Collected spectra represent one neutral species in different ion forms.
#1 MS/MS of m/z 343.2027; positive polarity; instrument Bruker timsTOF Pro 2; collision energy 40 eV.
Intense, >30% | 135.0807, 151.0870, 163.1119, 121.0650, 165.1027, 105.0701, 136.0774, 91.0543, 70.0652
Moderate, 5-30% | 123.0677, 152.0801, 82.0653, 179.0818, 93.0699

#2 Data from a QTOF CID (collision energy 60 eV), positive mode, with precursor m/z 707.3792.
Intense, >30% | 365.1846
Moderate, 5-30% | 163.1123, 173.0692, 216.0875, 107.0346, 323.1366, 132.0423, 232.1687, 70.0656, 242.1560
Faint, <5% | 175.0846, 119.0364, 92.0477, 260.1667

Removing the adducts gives 342.1954 from 343.2027 as [M+H]+, 342.1950 from 707.3792 as [2M+Na]+.
formula	C20H26N2O3
fragments	from the [2M+Na]+ precursor, 365.1846 C20H26N2NaO3+; 323.1366 C17H20N2NaO3+; 173.0692 C8H10N2NaO+; 163.1123 C11H15O+; 132.0423 C6H7NNaO+
smiles	N1(C(=O)COc2cc(C)ccc2C(C)C)CCCC1c1cc(C)on1
